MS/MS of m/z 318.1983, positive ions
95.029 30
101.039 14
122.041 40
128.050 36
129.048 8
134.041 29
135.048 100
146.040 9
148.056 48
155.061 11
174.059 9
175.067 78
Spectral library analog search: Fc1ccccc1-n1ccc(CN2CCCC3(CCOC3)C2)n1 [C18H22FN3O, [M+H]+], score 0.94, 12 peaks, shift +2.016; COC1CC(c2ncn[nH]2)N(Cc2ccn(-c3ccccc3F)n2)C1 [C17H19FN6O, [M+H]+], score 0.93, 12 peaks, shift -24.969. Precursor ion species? [M+H]+. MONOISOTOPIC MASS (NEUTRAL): 317.1903. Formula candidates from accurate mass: C20H28ClN (0.0 ppm), C18H24FN3O (+2.2 ppm), C10H23N9O3 (-4.3 ppm), C12H26F3N3O3 (-5.1 ppm), C13H27N5O2S (+7.8 ppm); 16 CHNOPSFCl formulas within 10 ppm. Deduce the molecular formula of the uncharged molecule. C18H24FN3O. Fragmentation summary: 175.067 C10H8FN2+; 174.059 C10H7FN2+; 146.040 C9H5FN+; 128.050 C9H6N+; 95.029 C6H4F+. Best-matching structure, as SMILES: CC(C)N(Cc1ccn(-c2ccccc2F)n1)C1CCOCC1. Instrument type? Bruker timsTOF Pro 2. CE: 60 eV. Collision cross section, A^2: 175.6.
